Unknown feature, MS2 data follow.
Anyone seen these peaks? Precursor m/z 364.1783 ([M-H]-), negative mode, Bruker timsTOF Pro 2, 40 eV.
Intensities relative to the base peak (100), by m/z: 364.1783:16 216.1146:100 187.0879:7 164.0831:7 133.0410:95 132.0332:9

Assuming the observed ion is [M-H]-, M is 364.1783 + 1.0073 = 365.1856 Da.
Taking C20H23N5O2 from the 42 candidates at 10 ppm (+1.1 ppm error, RDBE 12).
Assign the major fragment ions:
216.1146 C12H14N3O-, loss of C8H8N2O
187.0879 C11H11N2O-, loss of C9H11N3O
164.0831 C8H10N3O-, loss of C12H12N2O
133.0410 C7H5N2O-, loss of C13H17N3O
Possible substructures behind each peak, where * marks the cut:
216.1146 *N1CCC(n2c(=O)[nH]c3ccccc32)CC1
164.0831 *N(*)C(=O)c1[nH]nc2c1CCCC2
133.0410 *n1c(=O)[nH]c2ccccc21
We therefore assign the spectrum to O=C(c1[nH]nc2c1CCCC2)N1CCC(n2c(=O)[nH]c3ccccc32)CC1, a compound of formula C20H23N5O2.
